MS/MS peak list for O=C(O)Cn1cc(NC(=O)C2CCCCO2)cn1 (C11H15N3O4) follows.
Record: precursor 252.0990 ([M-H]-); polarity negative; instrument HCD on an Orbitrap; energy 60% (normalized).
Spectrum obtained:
tall: 41.998 [CNO-]. medium: 67.030 [C3H3N2-],128.071.
